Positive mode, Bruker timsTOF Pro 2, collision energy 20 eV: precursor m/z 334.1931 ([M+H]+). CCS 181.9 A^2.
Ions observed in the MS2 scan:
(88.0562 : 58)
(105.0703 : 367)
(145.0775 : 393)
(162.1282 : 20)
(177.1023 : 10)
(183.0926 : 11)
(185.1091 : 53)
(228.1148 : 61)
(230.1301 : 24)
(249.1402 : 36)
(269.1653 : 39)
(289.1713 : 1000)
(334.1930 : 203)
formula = C18H24FN3O2
smiles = Cc1ccc(CN(C(=O)CN2CC(F)CC2C(N)=O)C2CC2)cc1
